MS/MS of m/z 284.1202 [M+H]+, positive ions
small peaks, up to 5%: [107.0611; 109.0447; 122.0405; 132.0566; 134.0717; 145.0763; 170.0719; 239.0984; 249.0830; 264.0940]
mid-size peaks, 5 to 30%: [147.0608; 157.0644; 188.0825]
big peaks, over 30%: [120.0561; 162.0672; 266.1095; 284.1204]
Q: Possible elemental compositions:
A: C14H19FNO2P (-2.9 ppm), C16H14FN3O (+2.9 ppm), C11H23ClNO3P (+8.9 ppm); 21 CHNOPSFCl formulas within 10 ppm
Q: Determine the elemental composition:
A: C16H14FN3O
Q: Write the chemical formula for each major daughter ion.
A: 266.1095 C16H13FN3+, 162.0672 C8H8N3O+, 120.0561 C6H6N3+
Q: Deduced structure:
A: N#Cc1cccnc1N1CC(O)CC1c1ccc(F)cc1
Q: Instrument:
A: Bruker timsTOF Pro 2
Q: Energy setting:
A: 20 eV
Q: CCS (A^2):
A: 163.4
